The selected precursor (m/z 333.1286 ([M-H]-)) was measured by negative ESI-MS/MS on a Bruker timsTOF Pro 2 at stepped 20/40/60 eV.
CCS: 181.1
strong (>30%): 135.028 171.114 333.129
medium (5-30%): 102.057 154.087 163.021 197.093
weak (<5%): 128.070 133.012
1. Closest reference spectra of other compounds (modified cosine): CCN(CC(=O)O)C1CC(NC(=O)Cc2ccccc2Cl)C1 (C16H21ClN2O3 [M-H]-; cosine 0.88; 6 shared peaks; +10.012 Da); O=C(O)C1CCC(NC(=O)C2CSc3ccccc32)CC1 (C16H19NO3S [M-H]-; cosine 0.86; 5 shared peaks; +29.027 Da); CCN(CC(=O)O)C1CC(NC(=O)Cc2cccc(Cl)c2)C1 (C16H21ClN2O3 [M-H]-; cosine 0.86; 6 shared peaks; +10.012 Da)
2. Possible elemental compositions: C17H22N2O3S (+2.3 ppm), C15H24F2N2S2 (+2.9 ppm), C16H21F3O4 (-9.9 ppm); 64 CHNOPSFCl formulas within 10 ppm
3. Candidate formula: C17H22N2O3S
4. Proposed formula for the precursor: C17H21N2O3S-
5. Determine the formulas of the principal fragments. 171.114 C8H15N2O2-, 135.028 C8H7S-, 102.057 C4H8NO2-
6. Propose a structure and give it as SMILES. CCN(CC(=O)O)C1CC(NC(=O)C2CSc3ccccc32)C1
